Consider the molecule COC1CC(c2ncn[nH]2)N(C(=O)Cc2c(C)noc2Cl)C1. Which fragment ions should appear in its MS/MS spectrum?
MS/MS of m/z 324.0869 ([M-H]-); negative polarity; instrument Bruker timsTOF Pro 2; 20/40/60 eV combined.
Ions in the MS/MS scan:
93.022 55
108.057 20 C5H6N3-
133.052 164 C6H5N4-
135.068 175 C6H7N4-
161.046 20 C7H5N4O-
167.094 999 C7H11N4O-
176.033 25
215.059 25 C9H12ClN2O2-
219.090 22
247.084 113
324.087 93 C13H15ClN5O3-
